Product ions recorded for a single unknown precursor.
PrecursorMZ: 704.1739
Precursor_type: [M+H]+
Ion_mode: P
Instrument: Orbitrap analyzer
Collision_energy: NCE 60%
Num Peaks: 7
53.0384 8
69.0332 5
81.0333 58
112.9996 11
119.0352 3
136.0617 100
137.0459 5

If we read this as [M+H]+, the neutral should be 704.1739 - 1.0073 = 703.1666 Da.
Elemental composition C25H34N7O13PS (-1.0 ppm, RDBE 13), picked from 663 formulas within 5 ppm.
Annotated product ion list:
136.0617 C5H6N5+, loss of C20H29N2O13PS; protonated adenine
81.0333 C5H5O+, loss of C20H30N7O12PS
69.0332 C4H5O+, loss of C21H30N7O12PS
53.0384 C4H5+, loss of C21H30N7O13PS
Substructure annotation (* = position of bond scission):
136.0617 *n1cnc2c(N)ncnc21
Taken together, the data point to Inarigivir soproxil (C25H34N7O13PS; COC1C(OP(=O)(OCC2OC(n3cnc4c(N)ncnc43)CC2O)SCOC(=O)OC(C)C)C(CO)OC1n1ccc(=O)[nH]c1=O).
